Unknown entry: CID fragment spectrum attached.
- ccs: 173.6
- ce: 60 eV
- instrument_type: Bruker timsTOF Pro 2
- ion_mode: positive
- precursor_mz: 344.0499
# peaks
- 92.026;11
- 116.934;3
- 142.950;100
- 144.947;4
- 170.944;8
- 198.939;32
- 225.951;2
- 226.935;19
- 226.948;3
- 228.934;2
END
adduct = [M+H]+
precursor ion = C14H19BrNO4+
fragments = 226.935 C8H4BrO3+, 198.939 C7H4BrO2+, 92.026 C6H4O+
formula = C14H18BrNO4
rdbe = 6
smiles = COCC(NC(=O)c1cc(Br)cc(C(=O)O)c1)C(C)C
